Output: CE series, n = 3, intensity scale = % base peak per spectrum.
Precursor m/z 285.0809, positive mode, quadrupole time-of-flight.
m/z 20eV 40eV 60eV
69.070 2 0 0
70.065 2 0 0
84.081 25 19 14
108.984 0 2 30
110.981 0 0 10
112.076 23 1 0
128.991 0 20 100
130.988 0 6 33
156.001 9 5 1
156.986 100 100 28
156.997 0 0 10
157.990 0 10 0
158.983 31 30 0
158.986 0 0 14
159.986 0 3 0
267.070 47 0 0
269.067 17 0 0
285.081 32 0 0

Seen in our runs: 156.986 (C7H3ClFO+) tops the low-energy scan, 128.991 (C6H3ClF+) tops the high-energy scan.
What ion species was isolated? [M+H]+
Determine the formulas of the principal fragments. 267.070 C13H13ClFN2O+; 156.986 C7H3ClFO+; 128.991 C6H3ClF+; 112.076 C6H10NO+; 108.984 C6H2Cl+; 84.081 C5H10N+
Formula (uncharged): C13H14ClFN2O2
Suggested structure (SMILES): O=C(NC1CCCCNC1=O)c1ccc(F)cc1Cl
